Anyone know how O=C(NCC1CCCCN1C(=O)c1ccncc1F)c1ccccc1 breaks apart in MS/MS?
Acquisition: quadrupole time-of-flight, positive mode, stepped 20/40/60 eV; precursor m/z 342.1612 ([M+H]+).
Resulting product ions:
- S, >30%: 77.0389 105.0337 124.0197 220.1248 221.1100
- M, 5-30%: 96.0246 98.0967 342.1623
Ion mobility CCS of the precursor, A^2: 181.6
